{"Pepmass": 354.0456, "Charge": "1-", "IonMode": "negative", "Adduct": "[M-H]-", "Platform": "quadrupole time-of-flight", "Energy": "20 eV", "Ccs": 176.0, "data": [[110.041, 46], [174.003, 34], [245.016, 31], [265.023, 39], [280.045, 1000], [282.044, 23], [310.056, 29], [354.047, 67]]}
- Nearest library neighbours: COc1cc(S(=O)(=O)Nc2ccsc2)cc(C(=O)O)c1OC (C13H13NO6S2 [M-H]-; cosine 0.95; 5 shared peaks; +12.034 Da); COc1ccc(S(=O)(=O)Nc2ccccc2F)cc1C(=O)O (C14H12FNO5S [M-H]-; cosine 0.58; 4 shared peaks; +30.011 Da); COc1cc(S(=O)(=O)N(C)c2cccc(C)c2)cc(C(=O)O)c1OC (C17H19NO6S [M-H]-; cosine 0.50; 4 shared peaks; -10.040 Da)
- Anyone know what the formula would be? C15H14FNO6S
- Main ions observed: 280.045 C13H11FNO3S-; 174.003 C6H5FNO2S-; 110.041 C6H5FN-
- Output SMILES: COc1cc(S(=O)(=O)Nc2ccccc2F)cc(C(=O)O)c1OC
- What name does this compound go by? 5-[(2-fluorophenyl)sulfamoyl]-2,3-dimethoxybenzoic acid
